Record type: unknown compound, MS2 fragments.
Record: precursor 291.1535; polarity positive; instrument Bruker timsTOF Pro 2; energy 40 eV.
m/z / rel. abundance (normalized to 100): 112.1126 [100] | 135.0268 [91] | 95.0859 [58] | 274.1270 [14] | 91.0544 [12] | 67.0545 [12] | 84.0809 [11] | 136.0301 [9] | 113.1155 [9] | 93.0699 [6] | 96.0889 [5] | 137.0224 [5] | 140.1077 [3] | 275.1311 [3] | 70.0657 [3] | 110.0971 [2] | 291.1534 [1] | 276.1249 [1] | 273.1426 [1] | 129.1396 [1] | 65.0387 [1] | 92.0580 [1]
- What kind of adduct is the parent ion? [M+H]+
- What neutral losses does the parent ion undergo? H3N (ammonia) to 274.1270
- Molecular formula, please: C16H22N2OS
- Identify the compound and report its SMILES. C1CCCN(C(=O)C2CSc3ccccc32)C1C(C)N
